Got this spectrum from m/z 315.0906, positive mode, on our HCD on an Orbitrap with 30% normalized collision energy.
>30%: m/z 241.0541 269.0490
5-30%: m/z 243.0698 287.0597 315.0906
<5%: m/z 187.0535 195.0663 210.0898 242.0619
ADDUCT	[M+H]+
PRECURSOR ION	C15H15N4O2S+
NEUTRAL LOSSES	C2H4 (ethylene) to 287.0597, C2H6O (ethanol) to 269.0490
FORMULA	C15H14N4O2S
RDBE	11
SMILES	c1nn(-c2ccccc2)c2ncnc(SCC(=O)OCC)c12
